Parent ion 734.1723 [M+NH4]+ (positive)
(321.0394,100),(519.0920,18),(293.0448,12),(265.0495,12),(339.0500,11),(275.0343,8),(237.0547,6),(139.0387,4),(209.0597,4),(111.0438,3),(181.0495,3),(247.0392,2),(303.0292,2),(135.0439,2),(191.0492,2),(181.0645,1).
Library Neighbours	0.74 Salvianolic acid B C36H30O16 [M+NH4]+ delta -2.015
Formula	C36H28O16
Fragments	519.0920 C27H19O11+; 339.0500 C18H11O7+; 321.0394 C18H9O6+; 293.0448 C17H9O5+; 275.0343 C17H7O4+; 265.0495 C16H9O4+; 237.0547 C15H9O3+; 111.0438 C6H7O2+
Rdbe	23
Class	2-arylbenzofuran flavonoids
Np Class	Shikimates and Phenylpropanoids > Lignans
Smiles	O=C(C=Cc1cc(O)c2oc(-c3ccc(O)c(O)c3)c(C(=O)OC(Cc3ccc(O)c(O)c3)C(=O)O)c2c1)OC(Cc1ccc(O)c(O)c1)C(=O)O
Name	Schizotenuin A
Reported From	Lycopus lucidus, Lycopus asper
Instrument	Orbitrap ID-X
Collision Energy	stepped or merged NCE 15/20/60
